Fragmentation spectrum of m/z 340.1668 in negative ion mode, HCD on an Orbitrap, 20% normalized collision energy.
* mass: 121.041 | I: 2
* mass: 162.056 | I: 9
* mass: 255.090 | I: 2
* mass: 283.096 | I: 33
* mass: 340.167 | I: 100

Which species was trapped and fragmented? [M-H]-
Write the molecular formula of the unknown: C19H23N3O3
Which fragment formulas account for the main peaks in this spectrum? 283.096 C15H13N3O3-; 162.056 C9H8NO2-
Candidate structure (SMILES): CCCCOc1ccc(C=NNC(=O)c2cccnc2)cc1OCC
Record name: N'-(4-butoxy-3-ethoxybenzylidene)nicotinohydrazide
